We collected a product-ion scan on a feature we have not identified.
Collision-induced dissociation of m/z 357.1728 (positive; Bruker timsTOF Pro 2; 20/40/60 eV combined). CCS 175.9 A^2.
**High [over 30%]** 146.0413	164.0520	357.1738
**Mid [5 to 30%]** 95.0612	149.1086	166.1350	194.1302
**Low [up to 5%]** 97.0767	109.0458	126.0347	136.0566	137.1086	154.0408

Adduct [M+H]+ -> M = 357.1728 - 1.0073 = 356.1655 Da
Taking C19H21FN4O2 from the 63 candidates at 10 ppm (+1.9 ppm error, RDBE 11).
Taking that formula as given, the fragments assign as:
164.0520 C9H7FNO+, loss of C10H15N3O
146.0413 C9H5FN+, loss of C10H17N3O2
Candidate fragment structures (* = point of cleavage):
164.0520 *C1CC(=O)Nc2cc(F)ccc21
Taken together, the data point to 7-fluoro-4-{3-[(1-methyl-1H-pyrazol-4-yl)methyl]pyrrolidine-1-carbonyl}-1,2,3,4-tetrahydroquinolin-2-one (C19H21FN4O2; Cn1cc(CC2CCN(C(=O)C3CC(=O)Nc4cc(F)ccc43)C2)cn1).
